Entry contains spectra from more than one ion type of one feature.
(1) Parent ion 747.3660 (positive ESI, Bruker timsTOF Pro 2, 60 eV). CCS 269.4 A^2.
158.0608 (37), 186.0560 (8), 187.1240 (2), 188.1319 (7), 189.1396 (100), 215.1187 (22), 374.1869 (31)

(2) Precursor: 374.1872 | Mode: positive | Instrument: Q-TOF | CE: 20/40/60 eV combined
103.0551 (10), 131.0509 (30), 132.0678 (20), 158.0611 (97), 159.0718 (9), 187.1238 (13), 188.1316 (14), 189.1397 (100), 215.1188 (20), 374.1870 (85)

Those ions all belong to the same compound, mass 373.1794 from 747.3660 as [2M+H]+, 373.1799 from 374.1872 as [M+H]+.
{"formula": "C23H23N3O2", "fragments": "from the [2M+H]+ precursor, 374.1869 C23H24N3O2+; 215.1187 C13H15N2O+; 189.1396 C12H17N2+; 186.0560 C11H8NO2+; 158.0608 C10H8NO+", "smiles": "O=C(Cc1cc2ccccc2c(=O)[nH]1)N1CC2CCCCN2c2ccccc21"}
